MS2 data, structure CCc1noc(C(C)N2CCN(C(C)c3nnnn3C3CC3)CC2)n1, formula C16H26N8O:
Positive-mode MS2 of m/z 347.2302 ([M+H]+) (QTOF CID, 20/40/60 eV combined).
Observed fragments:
84.0809;36 / 96.0814;102 / 97.0766;77 / 111.0919;37 / 112.1000;81 / 139.1238;1000 / 237.1715;989 / 249.1826;102
CCS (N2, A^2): 183.3
